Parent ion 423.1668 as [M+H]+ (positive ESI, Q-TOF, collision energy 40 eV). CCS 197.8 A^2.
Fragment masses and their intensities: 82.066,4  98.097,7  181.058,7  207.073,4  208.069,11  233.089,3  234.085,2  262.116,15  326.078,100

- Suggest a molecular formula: C20H24F2N4O2S
- Annotated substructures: sulfonamide, benzene ring, piperidine, pyrrolidine, imidazole, aryl fluoride
- Annotated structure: O=S(=O)(N1CCC(c2ncc(-c3ccc(F)c(F)c3)[nH]2)CC1)N1CC2CCC1C2
